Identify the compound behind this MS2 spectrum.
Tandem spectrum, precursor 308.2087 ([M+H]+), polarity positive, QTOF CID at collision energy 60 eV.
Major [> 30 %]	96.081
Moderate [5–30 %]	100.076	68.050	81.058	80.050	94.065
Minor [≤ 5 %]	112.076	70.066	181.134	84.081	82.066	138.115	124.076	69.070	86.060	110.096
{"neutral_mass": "307.2008", "precursor_ion": "C15H26N5O2+", "fragments": "112.076 C6H10NO+, 100.076 C5H10NO+, 96.081 C6H10N+, 94.065 C6H8N+, 81.058 C5H7N+, 80.050 C5H6N+, 68.050 C4H6N+", "diagnostic_ions": "100.076 = methylene-morpholinium, 84.081 = tetrahydropyridinium (piperidine type)", "formula": "C15H25N5O2", "rdbe": "6", "groups": "amide; tertiary amine; piperidine; morpholine", "smiles": "Cc1nc(C)n(C2CCCN(CC(=O)N3CCOCC3)C2)n1"}
